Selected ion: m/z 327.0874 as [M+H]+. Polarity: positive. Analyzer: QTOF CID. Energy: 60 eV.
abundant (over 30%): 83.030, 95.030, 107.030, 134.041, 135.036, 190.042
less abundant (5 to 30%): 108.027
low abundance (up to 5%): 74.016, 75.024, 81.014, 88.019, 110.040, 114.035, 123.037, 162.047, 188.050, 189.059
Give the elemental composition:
C14H10F4N4O
Structural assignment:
C#CCN(CC(F)(F)F)C(=O)c1cnn(-c2ccc(F)cc2)n1
Compound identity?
2-(4-fluorophenyl)-N-(prop-2-yn-1-yl)-N-(2,2,2-trifluoroethyl)-2H-1,2,3-triazole-4-carboxamide
